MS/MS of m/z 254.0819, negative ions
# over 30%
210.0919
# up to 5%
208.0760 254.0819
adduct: [M-H]-
formula: C15H13NO3
fragments: 210.0919 C14H12NO-, 208.0760 C14H10NO-
neutral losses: CO2 (carbon dioxide) to 210.0919; CH2O2 (formic acid (or H2O + CO)) to 208.0760
class: Organic oxygen compounds > Organooxygen compounds > Carbonyl compounds
groups: carboxylic acid, ketone, benzene ring
smiles: O=C(c1ccccc1)c1ccc2n1CCC2C(=O)O
name: Ketorolac
instrument: Orbitrap ID-X
collision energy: NCE 15/20/60 merged
